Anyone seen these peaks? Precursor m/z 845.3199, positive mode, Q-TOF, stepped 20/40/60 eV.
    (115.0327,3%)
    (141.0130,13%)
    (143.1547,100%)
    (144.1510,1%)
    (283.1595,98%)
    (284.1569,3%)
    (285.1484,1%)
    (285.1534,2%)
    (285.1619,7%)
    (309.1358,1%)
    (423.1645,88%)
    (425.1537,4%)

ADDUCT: [2M+H]+
FORMULA: C18H26N6O2S2
FRAGMENTS: 283.1595 C13H23N4OS+; 143.1547 C8H19N2+; 141.0130 C5H5N2OS+
RDBE: 9
SMILES: C1CCC(CNC(=O)Nc2ncc(C)s2)CC1CNC(=O)Nc1ncc(C)s1
